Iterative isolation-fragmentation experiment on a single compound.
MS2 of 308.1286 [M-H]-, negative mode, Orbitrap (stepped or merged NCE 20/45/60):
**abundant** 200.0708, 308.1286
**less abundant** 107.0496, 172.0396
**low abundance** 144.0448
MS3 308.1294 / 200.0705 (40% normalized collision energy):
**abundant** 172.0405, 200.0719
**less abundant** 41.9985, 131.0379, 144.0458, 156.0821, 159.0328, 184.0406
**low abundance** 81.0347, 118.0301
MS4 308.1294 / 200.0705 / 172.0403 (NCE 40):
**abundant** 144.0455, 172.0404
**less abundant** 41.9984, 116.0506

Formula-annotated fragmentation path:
C19H18NO3-, minus C7H8O gives C12H10NO2-, minus C2H4 gives C10H6NO2-
What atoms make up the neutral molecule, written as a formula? C19H19NO3. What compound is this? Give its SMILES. O=c1c(CCCOCc2ccccc2)c(O)[nH]c2ccccc12.
